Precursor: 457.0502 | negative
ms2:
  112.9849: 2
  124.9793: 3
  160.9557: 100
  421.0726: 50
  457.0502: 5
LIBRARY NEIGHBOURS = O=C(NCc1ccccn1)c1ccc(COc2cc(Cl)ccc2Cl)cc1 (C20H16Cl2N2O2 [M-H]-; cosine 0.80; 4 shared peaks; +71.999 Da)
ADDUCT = [M+Cl]-
CANDIDATE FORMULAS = C20H20Cl2N2O4 (+1.9 ppm), C17H16F2N6OS2 (+3.1 ppm), C20H20Cl2F4O (-4.6 ppm); 142 CHNOPSFCl formulas within 5 ppm
FORMULA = C20H20Cl2N2O4
PRECURSOR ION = C20H20Cl3N2O4-
FRAGMENTS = 421.0726 C20H19Cl2N2O4-, 124.9793 C6H2ClO-
SMILES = CN1C(=O)C(C)(C)COc2cc(NC(=O)COc3ccc(Cl)cc3Cl)ccc21
INSTRUMENT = Orbitrap ID-X
COLLISION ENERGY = NCE 15/20/60 merged
